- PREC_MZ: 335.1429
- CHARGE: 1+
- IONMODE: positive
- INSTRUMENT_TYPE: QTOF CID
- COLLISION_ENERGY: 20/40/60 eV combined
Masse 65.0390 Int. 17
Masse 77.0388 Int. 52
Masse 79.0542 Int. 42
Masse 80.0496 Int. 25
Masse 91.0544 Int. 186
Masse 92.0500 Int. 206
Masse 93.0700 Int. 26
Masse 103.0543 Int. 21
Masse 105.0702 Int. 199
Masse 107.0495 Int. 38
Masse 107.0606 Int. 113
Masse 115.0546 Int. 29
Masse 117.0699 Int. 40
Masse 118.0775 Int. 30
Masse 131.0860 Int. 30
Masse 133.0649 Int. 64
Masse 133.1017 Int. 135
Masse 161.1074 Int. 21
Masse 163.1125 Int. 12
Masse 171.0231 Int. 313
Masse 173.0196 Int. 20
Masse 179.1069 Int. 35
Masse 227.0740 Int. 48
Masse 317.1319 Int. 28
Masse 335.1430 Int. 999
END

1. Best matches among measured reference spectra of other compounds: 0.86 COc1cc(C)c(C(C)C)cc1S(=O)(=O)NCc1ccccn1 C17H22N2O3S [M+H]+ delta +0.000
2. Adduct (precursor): [M+H]+
3. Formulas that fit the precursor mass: C17H22N2O3S (+1.5 ppm), C22H19FO2 (-3.8 ppm), C16H27ClO3S (-4.0 ppm), C14H21ClF2N4O (-4.7 ppm); 61 CHNOPSFCl formulas within 10 ppm
4. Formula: C17H22N2O3S
5. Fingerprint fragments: 77.0388 = phenyl
6. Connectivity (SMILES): COc1ccc(S(=O)(=O)NCc2ccccn2)cc1C(C)(C)C
